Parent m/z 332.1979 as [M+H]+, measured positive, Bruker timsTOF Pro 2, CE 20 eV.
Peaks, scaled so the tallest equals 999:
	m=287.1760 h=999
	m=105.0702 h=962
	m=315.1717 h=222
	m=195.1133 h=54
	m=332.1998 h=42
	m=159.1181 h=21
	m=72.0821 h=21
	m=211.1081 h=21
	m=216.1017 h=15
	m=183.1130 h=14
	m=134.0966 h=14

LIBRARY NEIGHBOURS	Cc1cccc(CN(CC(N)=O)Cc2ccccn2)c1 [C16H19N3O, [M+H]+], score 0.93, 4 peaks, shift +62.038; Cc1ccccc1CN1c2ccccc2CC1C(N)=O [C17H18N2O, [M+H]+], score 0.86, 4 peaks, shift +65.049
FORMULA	C18H25N3O3
FRAGMENTS	315.1717 C18H23N2O3+, 287.1760 C17H23N2O2+, 195.1133 C10H15N2O2+, 105.0702 C8H9+
RDBE	8
SMILES	Cc1ccc(CN2CC(C(=O)NC(C(N)=O)C(C)C)CC2=O)cc1
